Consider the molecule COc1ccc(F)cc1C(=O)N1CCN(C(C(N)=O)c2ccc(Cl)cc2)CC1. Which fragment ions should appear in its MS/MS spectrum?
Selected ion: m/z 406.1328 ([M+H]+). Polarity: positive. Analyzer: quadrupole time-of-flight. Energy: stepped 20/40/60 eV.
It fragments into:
77.0396=0.04 95.0298=0.11 [C6H4F+] 97.0454=0.04 [C6H6F+]
110.0168=0.08 113.0160=0.05 133.0531=0.03
138.0119=0.04 140.0268=0.44 153.0353=1.00 [C8H6FO2+]
168.0216=0.14 [C8H7ClNO+] 222.0934=0.02 [C12H13FNO2+] 239.1197=0.04
361.1119=0.18 [C19H19ClFN2O2+] 406.1330=0.56 [C20H22ClFN3O3+]
CCS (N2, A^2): 196.3
